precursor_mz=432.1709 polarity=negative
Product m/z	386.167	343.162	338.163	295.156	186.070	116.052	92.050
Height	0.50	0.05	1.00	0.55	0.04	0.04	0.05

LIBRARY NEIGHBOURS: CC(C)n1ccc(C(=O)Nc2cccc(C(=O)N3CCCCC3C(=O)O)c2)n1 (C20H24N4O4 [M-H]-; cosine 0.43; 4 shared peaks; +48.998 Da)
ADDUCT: [M+HCOO]-
FORMULA: C19H25N5O2S
PRECURSOR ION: C20H26N5O4S-
SMILES: C(NC(=O)c1cc(C(N)=O)n(-c2ccccc2)n1)C1(SC)CCN(C)CC1
INSTRUMENT: Bruker timsTOF Pro 2
COLLISION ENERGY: 40 eV
CCS: 209.7
